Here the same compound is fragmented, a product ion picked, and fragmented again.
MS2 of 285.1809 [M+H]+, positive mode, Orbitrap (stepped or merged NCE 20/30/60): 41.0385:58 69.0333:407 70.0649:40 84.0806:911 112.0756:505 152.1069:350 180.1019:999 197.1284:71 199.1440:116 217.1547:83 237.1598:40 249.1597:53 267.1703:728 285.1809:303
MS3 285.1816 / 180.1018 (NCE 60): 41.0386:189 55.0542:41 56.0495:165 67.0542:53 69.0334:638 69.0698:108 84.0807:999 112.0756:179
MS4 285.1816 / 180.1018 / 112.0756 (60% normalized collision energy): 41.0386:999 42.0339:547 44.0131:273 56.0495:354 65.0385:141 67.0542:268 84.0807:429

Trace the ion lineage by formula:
C14H25N2O4+, minus C4H11NO2 gives C10H14NO2+, minus C4H4O gives C6H10NO+
Q: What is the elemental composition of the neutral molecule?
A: C14H24N2O4
Q: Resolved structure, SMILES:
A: CC(O)(CO)CNC(=O)C1CCCN(C(=O)C2CC2)C1
Q: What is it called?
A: 1-cyclopropanecarbonyl-N-(2,3-dihydroxy-2-methylpropyl)piperidine-3-carboxamide
